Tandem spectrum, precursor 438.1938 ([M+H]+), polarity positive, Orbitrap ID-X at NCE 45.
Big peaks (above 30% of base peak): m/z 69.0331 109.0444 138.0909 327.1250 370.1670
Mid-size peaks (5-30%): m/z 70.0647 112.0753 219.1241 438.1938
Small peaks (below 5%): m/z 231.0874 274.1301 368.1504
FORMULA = C23H24FN5O3
GROUPS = amide, benzene ring, pyridine, piperazine, pyrimidine, aryl fluoride
SMILES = Cn1c(=O)n(Cc2ccccc2F)c(=O)c2c(N3CCN(C(=O)C4CC4)CC3)ccnc21
